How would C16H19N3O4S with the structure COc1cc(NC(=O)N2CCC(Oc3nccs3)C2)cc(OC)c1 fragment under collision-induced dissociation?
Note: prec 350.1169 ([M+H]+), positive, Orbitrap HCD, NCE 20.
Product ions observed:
70.065 999
171.058 142
180.065 294
197.038 61
249.124 514
350.115 25
